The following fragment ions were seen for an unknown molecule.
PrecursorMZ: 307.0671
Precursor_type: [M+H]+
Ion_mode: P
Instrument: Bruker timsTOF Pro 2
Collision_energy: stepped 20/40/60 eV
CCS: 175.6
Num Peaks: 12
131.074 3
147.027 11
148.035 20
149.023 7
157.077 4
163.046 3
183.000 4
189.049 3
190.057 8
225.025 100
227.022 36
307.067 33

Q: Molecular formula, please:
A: C15H15ClN2OS
Q: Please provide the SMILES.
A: Cc1sc(NC(=O)C2CCC2)nc1-c1ccc(Cl)cc1
Q: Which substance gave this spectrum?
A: N-[4-(4-chlorophenyl)-5-methyl-1,3-thiazol-2-yl]cyclobutanecarboxamide
